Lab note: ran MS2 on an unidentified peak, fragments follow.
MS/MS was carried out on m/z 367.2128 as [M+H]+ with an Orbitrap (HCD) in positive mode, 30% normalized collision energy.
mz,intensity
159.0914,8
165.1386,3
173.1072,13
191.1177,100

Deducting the [M+H]+ adduct from the precursor gives 367.2128 - 1.0073 = 366.2055 Da.
5 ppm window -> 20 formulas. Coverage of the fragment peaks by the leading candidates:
C21H26N4O2 -0.1 ppm, 100%
C18H27FN4O3 -3.3 ppm, 100%
C14H23FN10O +4.1 ppm, 100%
Tied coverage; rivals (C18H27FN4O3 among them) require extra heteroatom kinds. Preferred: C21H26N4O2, -0.1 ppm, RDBE 11.
Formulas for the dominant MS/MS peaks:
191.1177 C11H15N2O+, loss of C10H12N2O
173.1072 C11H13N2+, loss of C10H14N2O2
159.0914 C10H11N2+, loss of C11H16N2O2
Structural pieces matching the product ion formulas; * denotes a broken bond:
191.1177 *C(=O)c1cn(C)nc1C1CCCCC1
Formula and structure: C21H26N4O2; Cn1cc(C(=O)NCCC2C(=O)Nc3ccccc32)c(C2CCCCC2)n1
